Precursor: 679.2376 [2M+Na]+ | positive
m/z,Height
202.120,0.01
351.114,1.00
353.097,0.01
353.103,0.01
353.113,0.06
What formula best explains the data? C18H20N2O2S. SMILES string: Cc1ccc(C(=O)N2CCC(NC(=O)c3ccsc3)CC2)cc1. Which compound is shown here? N-[1-(4-methylbenzoyl)piperidin-4-yl]thiophene-3-carboxamide. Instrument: Bruker timsTOF Pro 2. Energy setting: 40 eV. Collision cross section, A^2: 260.0.
